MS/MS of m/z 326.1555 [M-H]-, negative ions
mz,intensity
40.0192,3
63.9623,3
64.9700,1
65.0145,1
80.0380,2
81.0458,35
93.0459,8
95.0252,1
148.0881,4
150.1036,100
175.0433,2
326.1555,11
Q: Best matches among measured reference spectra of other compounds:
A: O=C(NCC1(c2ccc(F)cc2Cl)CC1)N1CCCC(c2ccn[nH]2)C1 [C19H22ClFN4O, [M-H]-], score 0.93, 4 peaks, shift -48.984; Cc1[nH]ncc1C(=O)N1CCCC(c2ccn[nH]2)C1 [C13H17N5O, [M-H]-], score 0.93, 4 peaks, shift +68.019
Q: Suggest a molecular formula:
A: C15H25N3O3S
Q: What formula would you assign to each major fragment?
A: 150.1036 C8H12N3-, 148.0881 C8H10N3-, 93.0459 C5H5N2-, 81.0458 C4H5N2-
Q: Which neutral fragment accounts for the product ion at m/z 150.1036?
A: C7H12O3S
Q: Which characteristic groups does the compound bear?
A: sulfonamide, piperidine, pyrazole
Q: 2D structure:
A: O=S(=O)(CCC1CCCOC1)N1CCCC(c2ccn[nH]2)C1
Q: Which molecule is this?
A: 1-[2-(oxan-3-yl)ethanesulfonyl]-3-(1H-pyrazol-5-yl)piperidine
Q: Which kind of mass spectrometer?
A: Orbitrap ID-X, MSn scans merged into one pseudo-MS2
Q: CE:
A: merged NCE 20/30/40/60
